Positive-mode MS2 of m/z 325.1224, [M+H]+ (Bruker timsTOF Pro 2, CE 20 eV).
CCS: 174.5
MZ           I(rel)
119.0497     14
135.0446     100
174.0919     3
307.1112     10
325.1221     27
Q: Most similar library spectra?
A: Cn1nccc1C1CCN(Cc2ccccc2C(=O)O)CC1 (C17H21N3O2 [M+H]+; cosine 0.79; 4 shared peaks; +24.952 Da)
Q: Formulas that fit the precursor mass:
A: C15H20N2O4S (+2.3 ppm), C8H15ClF2N10 (+4.2 ppm), C11H20N2O9 (-5.4 ppm), C17H18F2O4 (-6.8 ppm); 60 CHNOPSFCl formulas within 10 ppm
Q: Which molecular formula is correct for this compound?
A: C15H20N2O4S
Q: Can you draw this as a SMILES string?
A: O=C(c1cccc(CO)c1)N1CCC(S(=O)(=O)NC2CC2)C1
Q: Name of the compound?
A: N-cyclopropyl-1-[3-(hydroxymethyl)benzoyl]pyrrolidine-3-sulfonamide
